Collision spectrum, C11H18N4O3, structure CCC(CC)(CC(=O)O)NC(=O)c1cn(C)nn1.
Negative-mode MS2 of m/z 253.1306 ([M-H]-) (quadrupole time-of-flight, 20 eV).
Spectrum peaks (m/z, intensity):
97.041 75
125.047 34 C4H5N4O-
126.092 3 C7H12NO-
144.103 8 C7H14NO2-
168.103 2
181.134 3
183.115 2
253.131 100 C11H17N4O3-
CCS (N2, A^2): 162.3
